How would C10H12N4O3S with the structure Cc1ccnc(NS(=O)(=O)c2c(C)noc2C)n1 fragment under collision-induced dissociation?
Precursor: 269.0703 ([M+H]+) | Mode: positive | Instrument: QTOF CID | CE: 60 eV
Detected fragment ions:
No. | MZ | rel. int.
---: | ---: | ---:
1 | 67.0288 | 86
2 | 69.0437 | 39
3 | 78.0336 | 45
4 | 81.0448 | 782
5 | 82.0526 | 828
6 | 92.0389 | 62
7 | 93.0447 | 999
8 | 94.0416 | 34
9 | 95.0596 | 35
10 | 96.0450 | 61
11 | 98.0605 | 257
12 | 104.0481 | 65
13 | 108.0557 | 94
14 | 109.0640 | 413
15 | 110.0712 | 407
16 | 117.9961 | 236
17 | 122.0720 | 66
18 | 134.0730 | 48
19 | 172.0171 | 30
